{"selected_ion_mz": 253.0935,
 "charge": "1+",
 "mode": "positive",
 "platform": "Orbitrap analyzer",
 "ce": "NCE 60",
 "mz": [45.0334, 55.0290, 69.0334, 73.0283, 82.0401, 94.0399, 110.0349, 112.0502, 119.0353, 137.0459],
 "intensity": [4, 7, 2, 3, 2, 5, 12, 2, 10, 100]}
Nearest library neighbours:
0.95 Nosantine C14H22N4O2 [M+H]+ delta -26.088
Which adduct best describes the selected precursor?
[M+H]+
Candidate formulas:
C10H12N4O4 (+1.5 ppm), C11H8N8 (-3.8 ppm), C13H11F3N2 (-4.8 ppm); 7 CHNOPSFCl formulas within 5 ppm
Which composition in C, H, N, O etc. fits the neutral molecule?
C10H12N4O4
What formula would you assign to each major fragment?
137.0459 C5H5N4O+, 119.0353 C5H3N4+, 45.0334 C2H5O+
Index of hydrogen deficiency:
7
Compound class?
Nucleosides, nucleotides, and analogues > Purine nucleosides > Purine 2-deoxyribonucleosides
What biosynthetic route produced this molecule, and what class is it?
Carbohydrates / Nucleosides / Purine nucleos(t)ides
Identified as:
2'-Deoxyinosine
Deduced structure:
O=c1nc[nH]c2c1ncn2C1CC(O)C(CO)O1
